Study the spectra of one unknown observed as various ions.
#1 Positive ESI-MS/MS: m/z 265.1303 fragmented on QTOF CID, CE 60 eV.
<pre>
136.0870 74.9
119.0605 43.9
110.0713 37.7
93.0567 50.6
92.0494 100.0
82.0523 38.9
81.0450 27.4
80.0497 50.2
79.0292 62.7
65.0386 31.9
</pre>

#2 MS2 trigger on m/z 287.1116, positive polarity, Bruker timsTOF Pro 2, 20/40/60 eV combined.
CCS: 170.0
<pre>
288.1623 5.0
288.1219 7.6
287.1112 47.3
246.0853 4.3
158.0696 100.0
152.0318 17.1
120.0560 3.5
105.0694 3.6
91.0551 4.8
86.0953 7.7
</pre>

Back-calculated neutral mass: 264.1230 from 265.1303 as [M+H]+; 264.1224 from 287.1116 as [M+Na]+.
{"formula": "C12H16N4O3", "fragments": "from the [M+Na]+ precursor, 158.0696 C7H9N3Na+; 152.0318 C5H7NNaO3+; 120.0560 C6H6N3+", "smiles": "O=C(NCC1COCO1)Nc1ccc(C2CC2)nn1"}
